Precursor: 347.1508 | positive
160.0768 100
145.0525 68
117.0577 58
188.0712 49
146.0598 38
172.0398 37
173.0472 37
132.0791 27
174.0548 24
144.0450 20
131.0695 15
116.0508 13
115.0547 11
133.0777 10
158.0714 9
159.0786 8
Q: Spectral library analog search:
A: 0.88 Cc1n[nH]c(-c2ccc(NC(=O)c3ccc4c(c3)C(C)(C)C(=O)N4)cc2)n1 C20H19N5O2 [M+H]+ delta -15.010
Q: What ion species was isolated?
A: [M+H]+
Q: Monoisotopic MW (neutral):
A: 346.1430
Q: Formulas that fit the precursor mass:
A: C14H24Cl2N6 (-1.2 ppm), C20H18N4O2 (+1.6 ppm), C20H26OS2 (+2.9 ppm), C12H25ClF2N4OS (+8.5 ppm), C12H25F2N2O5P (-9.8 ppm); 72 CHNOPSFCl formulas within 10 ppm
Q: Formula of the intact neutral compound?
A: C20H18N4O2
Q: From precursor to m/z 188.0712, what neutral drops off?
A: C9H9N3
Q: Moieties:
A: amide; lactam; benzene ring; imidazole
Q: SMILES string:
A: C1(=O)Nc2ccc(C(=O)Nc3ccc(-c4c[nH]cn4)cc3)cc2C1(C)C
Q: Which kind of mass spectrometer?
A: Bruker timsTOF Pro 2
Q: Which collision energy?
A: 60 eV
Q: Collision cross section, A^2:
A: 205.7
